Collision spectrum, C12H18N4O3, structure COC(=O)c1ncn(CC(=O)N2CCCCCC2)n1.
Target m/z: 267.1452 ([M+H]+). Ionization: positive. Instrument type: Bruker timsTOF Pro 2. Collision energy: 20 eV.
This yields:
(98.0972, 12.1%) = C6H12N+ / (140.1076, 13.3%) = C8H14NO+ / (235.1199, 100.0%) = C11H15N4O2+ / (253.1302, 12.1%) = C11H17N4O3+ / (267.1460, 59.0%) = C12H19N4O3+
